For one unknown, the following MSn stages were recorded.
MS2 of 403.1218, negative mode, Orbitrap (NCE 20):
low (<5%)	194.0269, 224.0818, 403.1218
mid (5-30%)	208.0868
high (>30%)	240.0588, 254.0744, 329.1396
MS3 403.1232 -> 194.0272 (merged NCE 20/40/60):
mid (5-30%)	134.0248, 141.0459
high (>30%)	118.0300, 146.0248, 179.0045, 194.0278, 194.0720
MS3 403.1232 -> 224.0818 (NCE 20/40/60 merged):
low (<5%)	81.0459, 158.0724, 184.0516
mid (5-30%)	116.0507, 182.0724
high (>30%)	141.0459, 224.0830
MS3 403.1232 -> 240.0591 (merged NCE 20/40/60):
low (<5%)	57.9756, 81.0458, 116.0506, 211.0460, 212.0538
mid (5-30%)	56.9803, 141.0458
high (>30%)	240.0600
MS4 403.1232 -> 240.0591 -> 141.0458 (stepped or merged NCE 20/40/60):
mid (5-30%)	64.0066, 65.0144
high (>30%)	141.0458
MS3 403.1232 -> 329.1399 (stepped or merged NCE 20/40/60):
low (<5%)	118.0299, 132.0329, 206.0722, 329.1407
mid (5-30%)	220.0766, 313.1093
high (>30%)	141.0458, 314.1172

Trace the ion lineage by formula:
C22H19N4O2S- -(C13H11N3)-> C9H8NO2S-
C22H19N4O2S- -(C9H9NO2)-> C13H10N3S-
State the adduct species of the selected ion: [M-H]-
Neutral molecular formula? C22H20N4O2S
Structure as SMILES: COc1ccc(NC(=O)CSc2cc(C)nc3c(-c4ccccc4)cnn23)cc1
